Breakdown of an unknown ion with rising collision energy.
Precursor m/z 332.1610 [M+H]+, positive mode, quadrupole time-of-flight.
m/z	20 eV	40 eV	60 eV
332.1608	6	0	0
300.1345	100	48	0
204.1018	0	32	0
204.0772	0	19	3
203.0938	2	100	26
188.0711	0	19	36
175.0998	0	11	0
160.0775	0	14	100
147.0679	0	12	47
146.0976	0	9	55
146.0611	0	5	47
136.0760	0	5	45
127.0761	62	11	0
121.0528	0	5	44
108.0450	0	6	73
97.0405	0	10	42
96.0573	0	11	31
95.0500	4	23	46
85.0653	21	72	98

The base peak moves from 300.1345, C16H18N3O3+, at the lowest energy to 160.0775, C10H10NO+, at the highest.
1. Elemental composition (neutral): C17H21N3O4
2. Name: 1-(2-methoxyethyl)-N-{4-[(5-methyl-1,2,4-oxadiazol-3-yl)methoxy]phenyl}cyclopropane-1-carboxamide
3. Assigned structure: COCCC1(C(=O)Nc2ccc(OCc3noc(C)n3)cc2)CC1
